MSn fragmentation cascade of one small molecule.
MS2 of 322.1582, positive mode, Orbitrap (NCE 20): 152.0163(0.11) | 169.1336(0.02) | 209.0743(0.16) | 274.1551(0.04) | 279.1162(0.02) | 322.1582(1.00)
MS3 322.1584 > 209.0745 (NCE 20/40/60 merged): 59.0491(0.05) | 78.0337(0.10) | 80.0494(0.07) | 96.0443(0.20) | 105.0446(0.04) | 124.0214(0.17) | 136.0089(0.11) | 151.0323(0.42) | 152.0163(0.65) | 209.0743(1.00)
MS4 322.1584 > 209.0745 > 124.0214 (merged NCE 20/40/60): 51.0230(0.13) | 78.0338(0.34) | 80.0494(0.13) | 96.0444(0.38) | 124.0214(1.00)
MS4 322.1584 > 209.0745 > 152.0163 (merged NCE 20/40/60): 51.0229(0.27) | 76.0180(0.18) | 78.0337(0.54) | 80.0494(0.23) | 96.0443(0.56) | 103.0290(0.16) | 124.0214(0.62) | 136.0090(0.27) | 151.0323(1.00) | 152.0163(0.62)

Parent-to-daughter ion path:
C16H24N3O2S+ -(C6H11NO)-> C10H13N2OS+ -(C4H7NO)-> C6H6NS+
C16H24N3O2S+ -(C6H11NO)-> C10H13N2OS+ -(C3H7N)-> C7H6NOS+
1. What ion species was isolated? [M+H]+
2. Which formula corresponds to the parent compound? C16H23N3O2S
3. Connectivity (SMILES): CSc1ncccc1C(=O)N1CCCN(C2CCOC2)CC1
